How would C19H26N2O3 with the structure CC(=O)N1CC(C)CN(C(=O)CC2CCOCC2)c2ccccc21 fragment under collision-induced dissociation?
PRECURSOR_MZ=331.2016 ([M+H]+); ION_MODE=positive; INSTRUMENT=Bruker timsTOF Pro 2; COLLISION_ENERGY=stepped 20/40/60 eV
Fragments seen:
163.1236[1.00]
205.1342[0.86]
83.0500[0.39]
121.0766[0.35]
331.2023[0.34]
94.0659[0.10]
289.1917[0.08]
313.1908[0.05]
119.0610[0.04]
108.0684[0.04]
162.1155[0.04]
107.0613[0.04]
127.0760[0.03]
81.0705[0.03]
Ion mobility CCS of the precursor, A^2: 174.8
